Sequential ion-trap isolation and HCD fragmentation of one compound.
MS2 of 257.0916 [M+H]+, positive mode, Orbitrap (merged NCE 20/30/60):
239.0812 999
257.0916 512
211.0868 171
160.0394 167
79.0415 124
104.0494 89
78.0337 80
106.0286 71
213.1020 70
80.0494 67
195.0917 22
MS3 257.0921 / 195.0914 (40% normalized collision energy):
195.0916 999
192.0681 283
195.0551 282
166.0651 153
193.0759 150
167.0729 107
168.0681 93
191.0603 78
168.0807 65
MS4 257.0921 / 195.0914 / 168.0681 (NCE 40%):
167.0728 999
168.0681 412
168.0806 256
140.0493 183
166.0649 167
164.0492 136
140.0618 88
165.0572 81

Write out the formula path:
C14H13N2O3+, minus CH2O3 gives C13H11N2+, minus C2H3 gives C11H8N2+
Question: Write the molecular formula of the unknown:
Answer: C14H12N2O3
Question: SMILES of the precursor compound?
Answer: Cc1cccc(C(=O)O)c1NC(=O)c1ccncc1
Question: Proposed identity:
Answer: 3-methyl-2-(pyridine-4-amido)benzoic acid
